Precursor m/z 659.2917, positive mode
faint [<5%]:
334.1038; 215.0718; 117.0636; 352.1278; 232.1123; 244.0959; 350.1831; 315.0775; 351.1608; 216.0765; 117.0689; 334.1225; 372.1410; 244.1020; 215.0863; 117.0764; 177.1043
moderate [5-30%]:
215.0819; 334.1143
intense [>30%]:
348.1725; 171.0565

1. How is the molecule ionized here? [2M+H]+
2. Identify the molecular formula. C19H20FNO3
3. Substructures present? amide; methoxy; benzene ring; aryl fluoride
4. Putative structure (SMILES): C(=O)(Cc1ccc(OC)c(OC)c1)N1CCCc2ccc(F)cc21
5. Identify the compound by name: 2-(3,4-dimethoxyphenyl)-1-(7-fluoro-1,2,3,4-tetrahydroquinolin-1-yl)ethan-1-one
6. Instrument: Bruker timsTOF Pro 2
7. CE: 40 eV
8. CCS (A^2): 257.2
